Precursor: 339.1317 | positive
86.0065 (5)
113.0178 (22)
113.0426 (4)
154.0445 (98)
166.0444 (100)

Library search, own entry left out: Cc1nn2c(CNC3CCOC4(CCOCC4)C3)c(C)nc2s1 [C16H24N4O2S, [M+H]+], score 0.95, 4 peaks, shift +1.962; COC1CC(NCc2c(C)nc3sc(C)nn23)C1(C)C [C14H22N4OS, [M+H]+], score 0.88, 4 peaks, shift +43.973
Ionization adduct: [M+H]+
Formula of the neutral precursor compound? C15H22N4OS2
For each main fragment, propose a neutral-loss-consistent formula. 166.0444 C7H8N3S+; 154.0445 C6H8N3S+; 113.0426 C6H9S+
Can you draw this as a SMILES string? Cc1nn2c(CNC3CCOC4(CCSC4)C3)c(C)nc2s1
Instrument: Bruker timsTOF Pro 2
Energy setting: 40 eV
Collision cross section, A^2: 172.9
